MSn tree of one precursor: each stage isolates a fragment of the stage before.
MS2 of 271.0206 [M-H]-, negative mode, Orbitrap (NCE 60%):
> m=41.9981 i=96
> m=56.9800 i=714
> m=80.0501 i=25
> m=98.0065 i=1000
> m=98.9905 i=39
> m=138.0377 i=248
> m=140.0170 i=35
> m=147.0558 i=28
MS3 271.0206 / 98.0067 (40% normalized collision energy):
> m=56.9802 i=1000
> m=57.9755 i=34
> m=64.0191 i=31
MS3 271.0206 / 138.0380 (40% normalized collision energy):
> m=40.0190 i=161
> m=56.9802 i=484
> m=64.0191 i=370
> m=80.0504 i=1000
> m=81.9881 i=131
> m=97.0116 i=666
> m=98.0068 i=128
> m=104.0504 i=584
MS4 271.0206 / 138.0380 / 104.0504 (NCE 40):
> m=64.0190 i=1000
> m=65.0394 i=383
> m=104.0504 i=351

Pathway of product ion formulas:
C10H11N2O3S2-, minus C6H7NO3S gives C4H4NS-
Q: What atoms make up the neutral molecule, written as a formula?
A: C10H12N2O3S2
Q: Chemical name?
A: 3-(2-Methylthiazole-4-carboxamido)tetrahydrothiophene-3-carboxylic acid
Q: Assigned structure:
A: Cc1nc(C(=O)NC2(C(=O)O)CCSC2)cs1
